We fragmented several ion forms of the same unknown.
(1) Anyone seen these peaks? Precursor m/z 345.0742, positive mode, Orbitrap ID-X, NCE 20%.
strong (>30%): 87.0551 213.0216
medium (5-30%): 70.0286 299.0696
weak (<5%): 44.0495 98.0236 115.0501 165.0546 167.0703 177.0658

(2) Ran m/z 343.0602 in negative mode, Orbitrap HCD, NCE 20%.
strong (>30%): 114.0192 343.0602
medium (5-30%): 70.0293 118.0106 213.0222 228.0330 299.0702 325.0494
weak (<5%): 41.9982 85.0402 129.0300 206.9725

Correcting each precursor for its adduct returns 344.0669 from 345.0742 as [M+H]+, 344.0675 from 343.0602 as [M-H]-.
{"formula": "C13H16N2O7S", "fragments": "from the [M+H]+ precursor, 299.0696 C12H15N2O5S+; 213.0216 C9H9O4S+; 87.0551 C3H7N2O+; 70.0286 C3H4NO+; 44.0495 C2H6N+", "smiles": "C(N)(=O)CC(NS(=O)(=O)c1ccc2c(c1)OCCCO2)C(=O)O"}
